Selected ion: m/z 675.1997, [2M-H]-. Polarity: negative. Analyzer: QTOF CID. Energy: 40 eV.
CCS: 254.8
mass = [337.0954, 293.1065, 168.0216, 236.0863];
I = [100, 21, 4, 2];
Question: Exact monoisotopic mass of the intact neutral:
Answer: 338.1033
Question: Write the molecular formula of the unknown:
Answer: C16H19ClN2O4
Question: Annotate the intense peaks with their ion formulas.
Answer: 337.0954 C16H18ClN2O4-; 293.1065 C15H18ClN2O2-; 168.0216 C8H7ClNO-
Question: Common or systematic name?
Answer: (2S,5S)-1-(3-chloro-2-methylbenzoyl)-5-(methylcarbamoyl)piperidine-2-carboxylic acid
Question: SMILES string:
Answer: CNC(=O)C1CCC(C(=O)O)N(C(=O)c2cccc(Cl)c2C)C1
